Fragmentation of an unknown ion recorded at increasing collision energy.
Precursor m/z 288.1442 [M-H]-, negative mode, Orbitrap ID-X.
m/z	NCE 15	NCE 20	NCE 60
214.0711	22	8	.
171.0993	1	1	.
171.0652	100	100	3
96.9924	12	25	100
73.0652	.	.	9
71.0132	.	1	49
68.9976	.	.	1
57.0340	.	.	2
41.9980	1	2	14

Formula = C13H23NO6
Smiles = CC(C)(C)OC(=O)CC(NC(=O)OC(C)(C)C)C(=O)O
Name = BOC-D-ASP(OTBU)-OH
